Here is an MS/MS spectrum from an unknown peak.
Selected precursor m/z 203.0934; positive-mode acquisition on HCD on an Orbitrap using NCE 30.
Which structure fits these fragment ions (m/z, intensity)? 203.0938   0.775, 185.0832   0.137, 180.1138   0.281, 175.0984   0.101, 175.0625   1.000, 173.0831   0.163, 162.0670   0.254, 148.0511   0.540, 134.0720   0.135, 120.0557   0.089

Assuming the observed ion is [M+H-H2O]+, M is 203.0934 + 17.0033 = 220.0967 Da.
Candidates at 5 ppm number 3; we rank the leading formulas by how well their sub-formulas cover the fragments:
C10H12N4O2 +3.0 ppm, 86%
C7H13FN4O3 -2.2 ppm, 0%
C8H17N2O3P -4.5 ppm, 0%
Fragment-based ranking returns C10H12N4O2; error = +3.0 ppm, RDBE = 7.
Observed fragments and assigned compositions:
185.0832 C10H9N4+, loss of water (H2O)
175.0984 C9H11N4+, loss of carbon monoxide (CO)
175.0625 C8H7N4O+, loss of ethylene (C2H4)
173.0831 C9H9N4+, loss of formaldehyde (CH2O)
Likely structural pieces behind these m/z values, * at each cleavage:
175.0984 *c1cn(C)nc1-c1cnn(CC)c1
175.0625 *C(=O)c1cn(C)nc1-c1cnn(*)c1
173.0831 *c1cn(C)nc1-c1cnn(CC)c1
Confirmed: CCn1cc(-c2nn(C)cc2C(=O)O)cn1 (C10H12N4O2).
